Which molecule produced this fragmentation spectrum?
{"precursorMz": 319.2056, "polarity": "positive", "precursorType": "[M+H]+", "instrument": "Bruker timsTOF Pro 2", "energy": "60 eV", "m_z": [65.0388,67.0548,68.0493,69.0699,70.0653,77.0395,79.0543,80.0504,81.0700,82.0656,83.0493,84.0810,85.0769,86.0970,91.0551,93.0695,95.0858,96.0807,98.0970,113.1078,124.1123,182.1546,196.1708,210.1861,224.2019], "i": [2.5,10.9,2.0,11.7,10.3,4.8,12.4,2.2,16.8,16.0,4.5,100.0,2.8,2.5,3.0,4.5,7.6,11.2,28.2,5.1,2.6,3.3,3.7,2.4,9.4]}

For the [M+H]+ case the neutral comes to 319.2056 - 1.0073 = 318.1983 Da.
Formula: C15H30N2O3S, +1.9 ppm, RDBE 2 (one of 14 candidates at 10 ppm).
Which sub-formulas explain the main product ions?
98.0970 C6H12N+, loss of C9H19NO3S
84.0810 C5H10N+, loss of C10H21NO3S; tetrahydropyridinium (piperidine type)
82.0656 C5H8N+, loss of C10H23NO3S
81.0700 C6H9+, loss of C9H22N2O3S
79.0543 C6H7+, loss of C9H24N2O3S
Identification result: N-{1-[4-(oxan-4-yl)butyl]piperidin-3-yl}methanesulfonamide (C15H30N2O3S) with SMILES CS(=O)(=O)NC1CCCN(CCCCC2CCOCC2)C1.
